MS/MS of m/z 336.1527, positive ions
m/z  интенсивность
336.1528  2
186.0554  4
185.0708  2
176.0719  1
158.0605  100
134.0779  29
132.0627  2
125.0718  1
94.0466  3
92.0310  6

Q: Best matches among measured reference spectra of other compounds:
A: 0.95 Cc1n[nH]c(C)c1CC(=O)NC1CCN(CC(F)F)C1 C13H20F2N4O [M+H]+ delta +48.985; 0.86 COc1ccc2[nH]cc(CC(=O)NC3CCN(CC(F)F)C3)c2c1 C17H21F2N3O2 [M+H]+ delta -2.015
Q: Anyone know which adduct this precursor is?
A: [M+H]+
Q: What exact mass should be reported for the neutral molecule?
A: 335.1445
Q: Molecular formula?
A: C17H19F2N3O2
Q: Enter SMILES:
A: COc1ccc2nc(C(=O)NC3CCN(CC(F)F)C3)ccc2c1
Q: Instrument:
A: Bruker timsTOF Pro 2
Q: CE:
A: 40 eV
Q: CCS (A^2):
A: 180.2
